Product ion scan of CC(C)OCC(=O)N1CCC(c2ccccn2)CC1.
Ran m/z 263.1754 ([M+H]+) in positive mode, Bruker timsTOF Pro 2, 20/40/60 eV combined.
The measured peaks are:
mass/charge	221.1301	146.0974	117.0584	263.1764	163.1240	118.0659	130.0663	131.0738	132.0812	161.1085	203.1190	175.1240
I(rel)	100	32	14	13	9	8	8	8	6	5	5	4
